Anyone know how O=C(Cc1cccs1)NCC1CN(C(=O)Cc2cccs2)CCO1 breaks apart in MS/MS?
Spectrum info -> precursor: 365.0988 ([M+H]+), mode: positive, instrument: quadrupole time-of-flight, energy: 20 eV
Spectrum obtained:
241.1011 100 C11H17N2O2S+
365.0996 63 C17H21N2O3S2+
125.0060 26 C6H5OS+
224.0744 7 C11H14NO2S+
100.0764 5 C5H10NO+
168.0480 5 C8H10NOS+
97.0112 3 C5H5S+
186.0592 2 C8H12NO2S+
Ion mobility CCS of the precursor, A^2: 182.8
